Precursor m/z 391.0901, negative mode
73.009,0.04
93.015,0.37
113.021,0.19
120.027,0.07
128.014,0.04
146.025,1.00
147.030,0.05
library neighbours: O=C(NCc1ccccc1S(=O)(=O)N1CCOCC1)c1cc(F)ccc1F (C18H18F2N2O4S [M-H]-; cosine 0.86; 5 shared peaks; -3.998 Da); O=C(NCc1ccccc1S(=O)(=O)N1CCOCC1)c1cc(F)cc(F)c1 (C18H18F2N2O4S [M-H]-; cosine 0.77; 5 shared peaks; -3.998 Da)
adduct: [M-H]-
neutral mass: 392.0972
formula: C22H14F2N2O3
rdbe: 16
groups: amide, imide, benzene ring, aryl fluoride
smiles: c1c(F)ccc(F)c1CNC(=O)c1cccc(N2C(=O)c3ccccc3C2=O)c1
instrument: Bruker timsTOF Pro 2
collision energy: 60 eV
ccs: 199.1
